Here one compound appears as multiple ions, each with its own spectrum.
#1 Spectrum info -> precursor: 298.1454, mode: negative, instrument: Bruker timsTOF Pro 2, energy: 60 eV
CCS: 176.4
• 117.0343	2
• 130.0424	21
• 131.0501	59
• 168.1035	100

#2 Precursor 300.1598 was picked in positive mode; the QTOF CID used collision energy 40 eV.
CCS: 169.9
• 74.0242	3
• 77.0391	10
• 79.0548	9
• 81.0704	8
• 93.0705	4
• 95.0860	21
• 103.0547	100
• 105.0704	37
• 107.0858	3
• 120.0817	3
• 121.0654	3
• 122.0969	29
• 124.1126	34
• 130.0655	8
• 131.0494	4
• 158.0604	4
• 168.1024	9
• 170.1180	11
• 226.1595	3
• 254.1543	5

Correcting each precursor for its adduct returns 299.1527 from 298.1454 as [M-H]-; 299.1525 from 300.1598 as [M+H]+.
FORMULA: C18H21NO3
FRAGMENTS: from the [M-H]- precursor, 168.1035 C9H14NO2-, 131.0501 C9H7O-, 130.0424 C9H6O-
SMILES: O=C(O)C1CC2CCCCC2N1C(=O)C1Cc2ccccc21
